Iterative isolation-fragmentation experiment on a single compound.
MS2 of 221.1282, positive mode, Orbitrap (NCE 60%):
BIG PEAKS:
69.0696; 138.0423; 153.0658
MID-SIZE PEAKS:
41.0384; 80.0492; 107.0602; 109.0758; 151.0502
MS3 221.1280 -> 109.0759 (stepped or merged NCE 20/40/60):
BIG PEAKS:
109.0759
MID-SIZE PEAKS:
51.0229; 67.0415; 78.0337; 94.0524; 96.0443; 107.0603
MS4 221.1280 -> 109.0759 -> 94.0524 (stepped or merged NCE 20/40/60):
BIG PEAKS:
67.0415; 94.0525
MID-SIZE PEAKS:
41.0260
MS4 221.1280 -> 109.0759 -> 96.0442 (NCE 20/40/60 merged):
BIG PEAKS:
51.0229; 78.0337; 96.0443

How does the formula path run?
C12H17N2O2+ -(C6H8O2)-> C6H9N2+ -(CH3)-> C5H6N2+
Question: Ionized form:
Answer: [M+H]+
Question: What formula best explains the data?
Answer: C12H16N2O2
Question: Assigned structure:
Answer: CN(c1cc(C(=O)O)ccn1)C1CCCC1
